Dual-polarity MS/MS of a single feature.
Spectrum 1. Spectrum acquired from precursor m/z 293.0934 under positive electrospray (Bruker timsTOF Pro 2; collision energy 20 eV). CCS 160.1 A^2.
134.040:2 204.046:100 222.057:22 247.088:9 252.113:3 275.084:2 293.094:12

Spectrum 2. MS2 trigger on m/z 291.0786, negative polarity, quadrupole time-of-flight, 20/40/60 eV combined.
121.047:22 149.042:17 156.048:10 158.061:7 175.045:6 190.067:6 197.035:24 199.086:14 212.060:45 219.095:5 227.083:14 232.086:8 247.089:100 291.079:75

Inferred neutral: 292.0861 from 293.0934 as [M+H]+; 292.0859 from 291.0786 as [M-H]-
Give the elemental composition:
C14H13FN2O4
Fragment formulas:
from the [M+H]+ precursor, 247.088 C13H12FN2O2+; 204.046 C11H7FNO2+
Structure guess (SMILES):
Cc1oc(-c2ccccc2F)nc1C(=O)N(C)CC(=O)O
